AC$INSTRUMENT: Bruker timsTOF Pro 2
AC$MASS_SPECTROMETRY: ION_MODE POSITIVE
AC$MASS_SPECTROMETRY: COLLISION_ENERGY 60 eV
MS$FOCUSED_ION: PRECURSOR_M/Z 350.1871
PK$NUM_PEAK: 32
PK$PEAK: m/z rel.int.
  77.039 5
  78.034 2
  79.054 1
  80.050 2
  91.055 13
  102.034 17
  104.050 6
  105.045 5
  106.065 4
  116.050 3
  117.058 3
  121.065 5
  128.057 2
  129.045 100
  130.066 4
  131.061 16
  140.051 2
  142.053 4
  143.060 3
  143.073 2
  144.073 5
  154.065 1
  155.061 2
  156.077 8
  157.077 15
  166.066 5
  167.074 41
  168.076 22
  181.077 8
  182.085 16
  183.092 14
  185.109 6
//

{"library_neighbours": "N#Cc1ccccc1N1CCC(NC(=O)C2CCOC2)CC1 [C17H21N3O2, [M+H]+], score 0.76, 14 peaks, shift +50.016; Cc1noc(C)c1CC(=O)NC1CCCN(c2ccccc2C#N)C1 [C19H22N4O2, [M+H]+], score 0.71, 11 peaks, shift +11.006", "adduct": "[M+H]+", "formula": "C21H23N3O2", "fragments": "182.085 C12H10N2+, 167.074 C12H9N+, 131.061 C8H7N2+, 129.045 C8H5N2+, 102.034 C7H4N+", "groups": "amide; methoxy; aniline nitrogen; nitrile; benzene ring; piperidine", "name": "N-[1-(2-cyanophenyl)piperidin-4-yl]-2-methoxy-2-phenylacetamide", "smiles": "COC(C(=O)NC1CCN(c2ccccc2C#N)CC1)c1ccccc1"}
